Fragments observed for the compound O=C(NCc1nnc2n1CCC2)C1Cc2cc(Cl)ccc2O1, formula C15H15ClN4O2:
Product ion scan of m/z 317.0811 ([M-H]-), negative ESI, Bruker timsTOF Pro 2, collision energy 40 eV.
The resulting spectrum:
TALL [>30%]: 153.012
MEDIUM [5-30%]: 178.006	150.995	181.007
SHORT [<5%]: 151.002
